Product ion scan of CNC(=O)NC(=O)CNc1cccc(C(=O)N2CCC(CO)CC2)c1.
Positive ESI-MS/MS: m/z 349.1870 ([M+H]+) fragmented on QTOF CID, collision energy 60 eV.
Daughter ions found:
mz,intensity,formula
77.0388,195,C6H5+
78.0340,149,C5H4N+
104.0497,999,C7H6N+
119.0607,256,C7H7N2+
120.0449,227,C7H6NO+
132.0448,738,C8H6NO+
147.0557,277,C8H7N2O+
175.0508,189,C9H7N2O2+
Ion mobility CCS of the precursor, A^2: 182.2
